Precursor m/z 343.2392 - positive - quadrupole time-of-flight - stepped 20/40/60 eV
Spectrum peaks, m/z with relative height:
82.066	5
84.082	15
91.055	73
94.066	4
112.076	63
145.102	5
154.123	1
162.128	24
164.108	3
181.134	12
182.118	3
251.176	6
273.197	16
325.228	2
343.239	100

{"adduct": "[M+H]+", "neutral_mass": "342.2307", "precursor_ion": "C21H31N2O2+", "fragments": "273.197 C17H25N2O+; 162.128 C11H16N+; 112.076 C6H10NO+; 91.055 C7H7+; 84.082 C5H10N+", "diagnostic_ions": "91.055 = benzyl/tropylium; 84.082 = tetrahydropyridinium (piperidine type)", "formula": "C21H30N2O2", "rdbe": "8", "groups": "amide, benzene ring, piperidine", "smiles": "C(C(=C)C)N(Cc1ccccc1)C(=O)C1CCN(C(=O)C(C)C)CC1"}
